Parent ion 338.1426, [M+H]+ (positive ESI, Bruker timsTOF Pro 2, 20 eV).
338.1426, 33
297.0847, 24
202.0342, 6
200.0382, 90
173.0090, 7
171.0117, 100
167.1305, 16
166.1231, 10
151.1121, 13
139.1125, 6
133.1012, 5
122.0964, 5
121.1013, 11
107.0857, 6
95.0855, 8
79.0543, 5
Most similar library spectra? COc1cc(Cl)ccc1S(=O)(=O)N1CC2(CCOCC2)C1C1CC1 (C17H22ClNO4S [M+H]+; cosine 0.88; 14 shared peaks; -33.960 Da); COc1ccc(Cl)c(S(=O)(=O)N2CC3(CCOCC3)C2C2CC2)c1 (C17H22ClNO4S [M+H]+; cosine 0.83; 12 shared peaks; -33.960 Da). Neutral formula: C17H23NO4S. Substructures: methoxy; sulfonamide; benzene ring. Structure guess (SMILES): COc1ccccc1S(=O)(=O)N1CC2(CCOCC2)C1C1CC1.
